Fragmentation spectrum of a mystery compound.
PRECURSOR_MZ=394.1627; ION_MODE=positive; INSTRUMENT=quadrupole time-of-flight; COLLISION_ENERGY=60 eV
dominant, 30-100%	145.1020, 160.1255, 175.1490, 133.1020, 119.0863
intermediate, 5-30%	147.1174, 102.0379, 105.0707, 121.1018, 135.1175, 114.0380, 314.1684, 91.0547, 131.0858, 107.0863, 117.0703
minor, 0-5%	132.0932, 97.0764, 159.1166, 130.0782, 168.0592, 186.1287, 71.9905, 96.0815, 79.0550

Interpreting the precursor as [M+H]+ gives M = 394.1627 - 1.0073, i.e. 393.1554 Da.
Mass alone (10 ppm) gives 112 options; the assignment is C19H27N3O2S2, error +2.4 ppm, RDBE 8.
Breaking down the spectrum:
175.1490 C13H19+, loss of C6H9N3O2S2
160.1255 C12H16+, loss of C7H12N3O2S2
147.1174 C11H15+, loss of C8H13N3O2S2
145.1020 C11H13+, loss of C8H15N3O2S2
121.1018 C9H13+, loss of C10H15N3O2S2
119.0863 C9H11+, loss of C10H17N3O2S2
107.0863 C8H11+, loss of C11H17N3O2S2
105.0707 C8H9+, loss of C11H19N3O2S2
91.0547 C7H7+, loss of C12H21N3O2S2; benzyl/tropylium
Cleavage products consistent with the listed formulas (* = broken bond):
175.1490 *Cc1c(C)cc(C(C)(C)C)cc1C
160.1255 *c1c(C)cc(C(C)(C)C)cc1C
121.1018 *Cc1c(C)cc(*)cc1C
119.0863 *Cc1c(C)cc(*)cc1C
These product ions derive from Cc1cc(C(C)(C)C)cc(C)c1CS(=O)(=O)c1nnc(N2CCCC2)s1, molecular formula C19H27N3O2S2.
